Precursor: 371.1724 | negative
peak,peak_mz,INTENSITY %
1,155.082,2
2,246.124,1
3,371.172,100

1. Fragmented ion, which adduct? [M-H]-
2. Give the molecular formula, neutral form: C19H24N4O4
3. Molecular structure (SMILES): O=C(CN1C(=O)NC(C)(CC)C1=O)Nc1ccc2c(c1)CCCN2C(C)=O
4. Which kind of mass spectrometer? Orbitrap ID-X
5. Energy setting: 20% (normalized)
